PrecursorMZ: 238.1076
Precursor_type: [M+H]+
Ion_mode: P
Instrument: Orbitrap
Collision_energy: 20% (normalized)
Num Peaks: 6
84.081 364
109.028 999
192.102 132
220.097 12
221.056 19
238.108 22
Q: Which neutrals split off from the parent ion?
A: CH2O2 (formic acid (or H2O + CO)) to 192.102
Q: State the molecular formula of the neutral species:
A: C12H15NO4
Q: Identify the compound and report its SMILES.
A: Cc1occc1C(=O)NC1(C(=O)O)CCCC1
